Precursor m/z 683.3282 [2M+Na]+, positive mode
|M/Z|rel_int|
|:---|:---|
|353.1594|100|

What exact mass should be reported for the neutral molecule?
330.1692
From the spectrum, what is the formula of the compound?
C17H22N4O3
Instrument:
Bruker timsTOF Pro 2
Collision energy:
40 eV
CCS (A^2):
253.3
